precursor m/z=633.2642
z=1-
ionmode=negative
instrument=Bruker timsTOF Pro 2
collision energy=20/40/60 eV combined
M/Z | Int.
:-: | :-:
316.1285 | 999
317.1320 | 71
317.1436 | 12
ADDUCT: [2M-H]-
NEUTRAL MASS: 317.1351
FORMULA: C14H18F3N3O2
